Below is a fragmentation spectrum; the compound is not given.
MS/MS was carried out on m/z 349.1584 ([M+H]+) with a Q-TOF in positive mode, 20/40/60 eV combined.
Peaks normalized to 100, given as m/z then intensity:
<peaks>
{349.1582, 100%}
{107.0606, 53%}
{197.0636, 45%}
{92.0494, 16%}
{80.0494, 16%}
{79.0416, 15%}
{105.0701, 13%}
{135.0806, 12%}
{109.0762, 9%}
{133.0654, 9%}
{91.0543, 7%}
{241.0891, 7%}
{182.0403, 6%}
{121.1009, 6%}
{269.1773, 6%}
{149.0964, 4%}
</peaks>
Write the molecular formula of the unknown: C18H24N2O3S. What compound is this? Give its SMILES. CCOc1cc(C)c(C(C)C)cc1S(=O)(=O)NCc1cccnc1.
